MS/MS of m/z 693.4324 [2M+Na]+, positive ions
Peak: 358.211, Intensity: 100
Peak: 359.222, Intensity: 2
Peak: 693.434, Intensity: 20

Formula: C18H29N3O3
Fragments: 358.211 C18H29N3NaO3+
Instrument: Bruker timsTOF Pro 2
Collision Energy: 20 eV
Ccs: 259.8
